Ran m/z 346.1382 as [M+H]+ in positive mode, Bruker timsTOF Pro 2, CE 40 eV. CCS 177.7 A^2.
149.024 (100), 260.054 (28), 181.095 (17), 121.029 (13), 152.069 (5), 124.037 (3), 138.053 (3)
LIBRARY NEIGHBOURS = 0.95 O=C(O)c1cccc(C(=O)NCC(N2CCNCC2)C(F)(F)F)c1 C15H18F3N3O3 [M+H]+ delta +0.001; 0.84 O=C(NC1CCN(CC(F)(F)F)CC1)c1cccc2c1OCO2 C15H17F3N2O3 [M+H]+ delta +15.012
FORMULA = C15H18F3N3O3
RDBE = 7
SMILES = O=C(O)c1ccc(C(=O)NCC(N2CCNCC2)C(F)(F)F)cc1
